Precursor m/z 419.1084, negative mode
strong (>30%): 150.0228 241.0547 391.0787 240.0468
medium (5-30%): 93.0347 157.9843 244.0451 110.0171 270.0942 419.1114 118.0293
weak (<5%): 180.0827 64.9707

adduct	[M-H]-
formula	C20H21FN2O5S
precursor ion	C20H20FN2O5S-
fragments	391.0787 C18H16FN2O5S-, 240.0468 C14H7FNO2-, 157.9843 C6H3FO2S-, 150.0228 C4H8NO3S-, 93.0347 C6H5O-
smiles	O=C(NC1CCOc2ccccc21)c1ccc(F)c(S(=O)(=O)N2CCOCC2)c1
instrument	Bruker timsTOF Pro 2
collision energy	40 eV
ccs	197.8
